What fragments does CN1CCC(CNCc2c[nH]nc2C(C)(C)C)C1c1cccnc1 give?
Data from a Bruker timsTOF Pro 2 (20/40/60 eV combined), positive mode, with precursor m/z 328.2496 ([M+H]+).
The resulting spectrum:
(80.0499 8)|(84.0809 11)|(95.0606 15)|(120.0809 20)|(121.0790 7)|(122.0841 50)|(137.1076 100)|(163.1231 20)|(175.1231 8)|(192.1500 98)|(248.1397 22)|(328.2501 13)
Ion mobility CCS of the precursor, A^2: 181.7
